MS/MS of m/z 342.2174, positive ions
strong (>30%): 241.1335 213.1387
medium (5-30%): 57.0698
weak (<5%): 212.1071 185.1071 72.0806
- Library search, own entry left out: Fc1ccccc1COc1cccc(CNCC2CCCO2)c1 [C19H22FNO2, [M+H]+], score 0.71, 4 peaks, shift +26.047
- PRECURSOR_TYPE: [M+H]+
- Monoisotopic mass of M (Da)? 341.2103
- Candidate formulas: C20H27N3O2 (-0.6 ppm), C12H31N5O4S (+1.3 ppm), C12H29ClFN7O (-1.4 ppm), C15H28ClN7 (+1.9 ppm), C15H27F4N3O (+3.2 ppm); 13 CHNOPSFCl formulas within 5 ppm
- Proposed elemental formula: C20H27N3O2
- Which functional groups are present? amide; lactam; benzene ring
- Which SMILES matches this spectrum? Cc1cc2c(cc1C)N(CC(=O)NC(C)(C)C)C(=O)C1CCCC1=N2
- MS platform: Orbitrap ID-X
- Which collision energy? NCE 60%
